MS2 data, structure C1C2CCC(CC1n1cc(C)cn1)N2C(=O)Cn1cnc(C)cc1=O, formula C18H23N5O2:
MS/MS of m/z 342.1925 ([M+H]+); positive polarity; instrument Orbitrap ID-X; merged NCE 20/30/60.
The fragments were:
    342.1925,62 C18H24N5O2+
    192.1495,93 C11H18N3+
    151.0501,100 C7H7N2O2+
    141.0657,40
    123.0550,17 C6H7N2O+
    111.0550,12 C5H7N2O+
    110.0962,46 C7H12N+
    95.0601,3 C5H7N2+
    68.0492,3 C4H6N+
    55.0176,40
